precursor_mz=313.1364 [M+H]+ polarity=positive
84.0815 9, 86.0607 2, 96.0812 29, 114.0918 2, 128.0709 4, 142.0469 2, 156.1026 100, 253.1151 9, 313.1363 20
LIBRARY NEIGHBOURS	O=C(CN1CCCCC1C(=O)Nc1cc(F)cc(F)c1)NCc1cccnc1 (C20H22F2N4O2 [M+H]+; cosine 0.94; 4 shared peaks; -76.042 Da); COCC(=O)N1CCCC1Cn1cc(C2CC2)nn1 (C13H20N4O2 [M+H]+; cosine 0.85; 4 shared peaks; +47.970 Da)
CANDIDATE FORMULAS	C15H18F2N2O3 (+1.8 ppm), C11H25N2O4PS (+6.0 ppm), C10H16F4N6O (-9.8 ppm); 40 CHNOPSFCl formulas within 10 ppm
FORMULA	C15H18F2N2O3
SMILES	O=C(O)CCN1CCCCC1C(=O)Nc1cc(F)cc(F)c1
INSTRUMENT	Bruker timsTOF Pro 2
COLLISION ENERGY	stepped 20/40/60 eV
CCS	173.5
